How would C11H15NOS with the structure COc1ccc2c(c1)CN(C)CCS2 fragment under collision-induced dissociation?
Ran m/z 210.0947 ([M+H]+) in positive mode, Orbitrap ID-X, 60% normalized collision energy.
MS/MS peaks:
#1 mz 164.0293 intens 4 "C9H8OS+"
#2 mz 153.0370 intens 28 "C8H9OS+"
#3 mz 139.0212 intens 3 "C7H7OS+"
#4 mz 138.0134 intens 98 "C7H6OS+"
#5 mz 137.0056 intens 26 "C7H5OS+"
#6 mz 109.0647 intens 69 "C7H9O+"
#7 mz 107.0491 intens 37 "C7H7O+"
#8 mz 95.0490 intens 7
#9 mz 94.0412 intens 25 "C6H6O+"
#10 mz 88.0214 intens 12 "C3H6NS+"
#11 mz 79.0541 intens 9 "C6H7+"
#12 mz 58.0650 intens 50 "C3H8N+"
#13 mz 57.0572 intens 11 "C3H7N+"
#14 mz 56.0494 intens 9 "C3H6N+"
#15 mz 44.9793 intens 100 "CHS+"
#16 mz 42.0338 intens 4 "C2H4N+"
